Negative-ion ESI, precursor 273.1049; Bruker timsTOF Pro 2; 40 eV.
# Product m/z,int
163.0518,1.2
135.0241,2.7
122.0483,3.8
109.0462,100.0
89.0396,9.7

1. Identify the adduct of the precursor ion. [M-H]-
2. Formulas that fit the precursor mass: C15H15FN2O2 (+1.5 ppm), C9H21Cl2FN4 (-2.0 ppm), C10H16ClFN6 (+4.7 ppm), C10H15F5N2O (+6.3 ppm); 25 CHNOPSFCl formulas within 10 ppm
3. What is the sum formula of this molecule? C15H15FN2O2
4. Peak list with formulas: 122.0483 C6H6N2O-, 109.0462 C7H6F-, 89.0396 C7H5-
5. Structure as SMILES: Cc1cc(=O)n(C)cc1NC(=O)Cc1cccc(F)c1
6. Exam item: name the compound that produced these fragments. N-(1,4-dimethyl-6-oxo-1,6-dihydropyridin-3-yl)-2-(3-fluorophenyl)acetamide
